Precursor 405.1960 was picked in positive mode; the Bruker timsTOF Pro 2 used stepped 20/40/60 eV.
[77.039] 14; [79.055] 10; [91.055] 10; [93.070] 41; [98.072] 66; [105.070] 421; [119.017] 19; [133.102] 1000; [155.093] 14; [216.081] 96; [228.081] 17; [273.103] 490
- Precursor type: [M+H]+
- Neutral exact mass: 404.1882
- Formulas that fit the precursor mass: C20H28N4O3S (+1.3 ppm), C16H33FO8S (+1.7 ppm), C16H30ClN6O2P (+7.6 ppm), C24H30ClFO2 (-7.7 ppm); 112 CHNOPSFCl formulas within 10 ppm
- Identify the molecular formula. C20H28N4O3S
- Structure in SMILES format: c1ccc(C(C)(C)NCC(=O)Nc2cc(C)nn2C2CCS(=O)(=O)C2)cc1C
